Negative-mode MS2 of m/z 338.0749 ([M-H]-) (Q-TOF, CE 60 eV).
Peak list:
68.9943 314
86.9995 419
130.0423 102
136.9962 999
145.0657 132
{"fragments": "145.0657 C10H9O-; 136.9962 C3F3N2O-; 68.9943 CF3-", "formula": "C15H12F3N3O3", "groups": "amide, benzene ring, furan, trifluoromethyl", "smiles": "CCc1ccc2occ(C(=O)NCc3noc(C(F)(F)F)n3)c2c1", "name": "5-ethyl-N-{[5-(trifluoromethyl)-1,2,4-oxadiazol-3-yl]methyl}-1-benzofuran-3-carboxamide"}
